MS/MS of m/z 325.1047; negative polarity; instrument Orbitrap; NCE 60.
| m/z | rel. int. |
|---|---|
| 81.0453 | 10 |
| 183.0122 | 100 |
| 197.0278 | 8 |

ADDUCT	[M+Cl]-
CANDIDATE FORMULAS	C10H14N10O (+0.3 ppm), C14H23FO3S (+0.4 ppm), C12H17F3N4O (-0.5 ppm), C13H22O7 (-4.3 ppm); 11 CHNOPSFCl formulas within 5 ppm
FORMULA	C12H17F3N4O
RDBE	5
GROUPS	amide, tertiary amine, pyrrolidine, pyrazole, trifluoromethyl
SMILES	Cc1cc(C(=O)NCC2CCN(CC(F)(F)F)C2)n[nH]1
